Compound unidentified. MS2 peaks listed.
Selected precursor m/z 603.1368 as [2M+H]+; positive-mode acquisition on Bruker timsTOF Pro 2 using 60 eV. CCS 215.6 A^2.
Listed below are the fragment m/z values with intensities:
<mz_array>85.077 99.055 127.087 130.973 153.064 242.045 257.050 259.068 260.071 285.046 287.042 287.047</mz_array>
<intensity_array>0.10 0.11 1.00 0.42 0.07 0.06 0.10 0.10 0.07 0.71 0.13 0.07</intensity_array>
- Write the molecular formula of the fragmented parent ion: C24H33Cl2N6O4S2+
- What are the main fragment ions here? 285.046 C12H14ClN2O2S+, 127.087 C6H11N2O+, 99.055 C4H7N2O+, 85.077 C4H9N2+
- Predicted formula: C12H16ClN3O2S
- Key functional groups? amide; urea; thiophene; aryl chloride
- Candidate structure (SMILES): NC(=O)N1CCCN(C(=O)Cc2ccc(Cl)s2)CC1
- Compound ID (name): 4-[2-(5-chlorothiophen-2-yl)acetyl]-1,4-diazepane-1-carboxamide
